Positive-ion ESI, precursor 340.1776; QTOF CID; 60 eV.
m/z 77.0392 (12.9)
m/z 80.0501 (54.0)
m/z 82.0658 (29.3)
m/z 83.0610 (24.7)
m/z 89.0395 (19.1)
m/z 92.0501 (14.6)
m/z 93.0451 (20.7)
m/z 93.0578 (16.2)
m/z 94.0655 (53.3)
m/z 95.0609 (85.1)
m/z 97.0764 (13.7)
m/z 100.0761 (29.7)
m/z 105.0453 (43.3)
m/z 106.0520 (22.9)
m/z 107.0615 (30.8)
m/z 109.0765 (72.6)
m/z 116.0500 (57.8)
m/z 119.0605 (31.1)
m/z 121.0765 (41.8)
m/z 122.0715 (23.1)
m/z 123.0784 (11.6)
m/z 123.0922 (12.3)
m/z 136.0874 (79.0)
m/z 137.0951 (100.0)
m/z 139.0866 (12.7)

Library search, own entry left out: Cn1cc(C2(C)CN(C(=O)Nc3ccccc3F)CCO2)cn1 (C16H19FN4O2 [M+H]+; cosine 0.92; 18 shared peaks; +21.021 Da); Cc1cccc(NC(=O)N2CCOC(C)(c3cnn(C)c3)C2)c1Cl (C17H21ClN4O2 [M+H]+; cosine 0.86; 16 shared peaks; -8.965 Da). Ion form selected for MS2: [M+H]+. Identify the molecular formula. C18H21N5O2. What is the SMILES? Cn1cc(C2(C)CN(C(=O)NCc3cccc(C#N)c3)CCO2)cn1.
